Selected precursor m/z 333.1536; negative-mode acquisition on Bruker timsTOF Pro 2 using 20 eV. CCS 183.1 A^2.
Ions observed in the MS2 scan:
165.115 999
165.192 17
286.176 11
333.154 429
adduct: [M-H]-
neutral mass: 334.1605
candidate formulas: C17H20F2N4O (+1.1 ppm), C11H23ClN8O2 (-7.1 ppm), C15H28ClN2O2P (+9.5 ppm); 41 CHNOPSFCl formulas within 10 ppm
formula: C17H20F2N4O
smiles: Cc1nc(C2CCN(C(=O)C(C)c3c(F)cccc3F)CC2)n[nH]1
